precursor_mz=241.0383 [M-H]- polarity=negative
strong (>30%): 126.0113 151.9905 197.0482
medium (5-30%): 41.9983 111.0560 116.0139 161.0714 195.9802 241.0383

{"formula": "C10H11ClN2O3", "fragments": "197.0482 C9H10ClN2O-; 195.9802 C8H3ClNO3-; 161.0714 C9H9N2O-; 151.9905 C7H3ClNO-; 126.0113 C6H5ClN-; 116.0139 C7H2NO-; 41.9983 CNO-", "neutral_losses": "CO2 (carbon dioxide) to 197.0482, C2H7N (dimethylamine or ethylamine) to 195.9802", "diagnostic_ions": "41.9983 = cyanate", "groups": "carboxylic acid, urea, benzene ring, aryl chloride", "smiles": "CN(C)C(=O)Nc1ccc(Cl)c(C(=O)O)c1", "name": "2-chloro-5-[(dimethylcarbamoyl)amino]benzoic acid", "instrument": "Orbitrap ID-X, MSn scans merged into one pseudo-MS2", "collision_energy": "NCE 15/20/40/60 merged"}
